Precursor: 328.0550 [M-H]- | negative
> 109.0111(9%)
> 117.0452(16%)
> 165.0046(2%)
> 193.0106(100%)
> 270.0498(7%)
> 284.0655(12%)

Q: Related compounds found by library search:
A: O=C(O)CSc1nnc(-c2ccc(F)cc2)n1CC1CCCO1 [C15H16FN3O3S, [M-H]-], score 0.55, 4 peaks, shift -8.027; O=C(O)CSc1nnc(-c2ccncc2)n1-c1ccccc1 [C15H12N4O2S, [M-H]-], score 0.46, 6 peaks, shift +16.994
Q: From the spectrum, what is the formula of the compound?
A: C16H12FN3O2S
Q: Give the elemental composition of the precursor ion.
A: C16H11FN3O2S-
Q: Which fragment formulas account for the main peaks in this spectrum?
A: 284.0655 C15H11FN3S-; 270.0498 C14H9FN3S-
Q: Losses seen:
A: CO2 (carbon dioxide) to 284.0655
Q: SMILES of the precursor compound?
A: O=C(O)CSc1nnc(-c2ccc(F)cc2)n1-c1ccccc1
Q: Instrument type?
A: Orbitrap ID-X
Q: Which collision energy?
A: 20% (normalized)
